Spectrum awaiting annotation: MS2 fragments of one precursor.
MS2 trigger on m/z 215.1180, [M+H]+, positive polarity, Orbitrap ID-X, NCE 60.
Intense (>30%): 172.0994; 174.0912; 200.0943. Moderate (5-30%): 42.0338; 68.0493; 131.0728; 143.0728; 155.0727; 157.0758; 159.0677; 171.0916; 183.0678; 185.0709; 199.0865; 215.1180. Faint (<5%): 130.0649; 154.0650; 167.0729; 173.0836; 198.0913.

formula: C13H14N2O
smiles: COc1ccc2c3c([nH]c2c1)C(C)=NCC3
name: harmaline
